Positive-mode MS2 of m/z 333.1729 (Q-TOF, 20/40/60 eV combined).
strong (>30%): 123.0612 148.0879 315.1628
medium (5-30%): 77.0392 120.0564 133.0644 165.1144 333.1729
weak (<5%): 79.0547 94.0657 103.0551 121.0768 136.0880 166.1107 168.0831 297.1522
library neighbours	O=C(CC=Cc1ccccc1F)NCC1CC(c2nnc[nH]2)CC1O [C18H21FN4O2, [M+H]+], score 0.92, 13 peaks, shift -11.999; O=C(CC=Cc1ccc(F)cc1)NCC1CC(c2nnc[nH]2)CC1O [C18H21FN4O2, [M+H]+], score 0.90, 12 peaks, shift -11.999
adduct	[M+H]+
candidate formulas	C17H21FN4O2 (+2.3 ppm), C13H26F2O7 (+2.9 ppm), C18H30Cl2O (-5.3 ppm); 42 CHNOPSFCl formulas within 10 ppm
formula	C17H21FN4O2
fragments	315.1628 C17H20FN4O+, 168.0831 C9H11FNO+, 133.0644 C9H9O+, 123.0612 C8H8F+, 79.0547 C6H7+
groups	amide, alcohol, benzene ring, aryl fluoride
smiles	n1nc[nH]c1C1CC(O)C(CNC(=O)Cc2cc(C)ccc2F)C1
name	2-(2-fluoro-5-methylphenyl)-N-{[(1R,2R)-2-hydroxy-4-(4H-1,2,4-triazol-3-yl)cyclopentyl]methyl}acetamide
